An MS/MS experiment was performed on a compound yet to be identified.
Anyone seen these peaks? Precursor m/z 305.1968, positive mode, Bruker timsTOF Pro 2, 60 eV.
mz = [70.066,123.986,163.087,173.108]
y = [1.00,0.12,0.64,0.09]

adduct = [M+H]+
precursor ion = C16H25N4O2+
formula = C16H24N4O2
smiles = CCC(=O)N1CCC(NC(=O)Nc2c(C)cc(C)nc2C)C1
name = 3-(1-propanoylpyrrolidin-3-yl)-1-(2,4,6-trimethylpyridin-3-yl)urea
